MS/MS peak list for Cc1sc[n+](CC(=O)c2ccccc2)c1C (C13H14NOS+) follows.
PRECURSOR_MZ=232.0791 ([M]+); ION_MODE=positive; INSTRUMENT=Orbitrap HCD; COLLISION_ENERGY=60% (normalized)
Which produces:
127.0448 14 C6H9NS+
105.0332 3 C7H5O+
91.0539 100 C7H7+
86.0182 3
68.0492 16
65.0383 5
